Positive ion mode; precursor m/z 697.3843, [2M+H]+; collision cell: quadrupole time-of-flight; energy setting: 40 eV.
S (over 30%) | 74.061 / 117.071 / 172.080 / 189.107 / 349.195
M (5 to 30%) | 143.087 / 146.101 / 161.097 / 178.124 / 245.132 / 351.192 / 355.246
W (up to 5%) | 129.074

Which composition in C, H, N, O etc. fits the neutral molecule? C19H28N2O2S. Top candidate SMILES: CCSC1CCC(NC(=O)NC2CCOC(c3ccccc3)C2)C1.
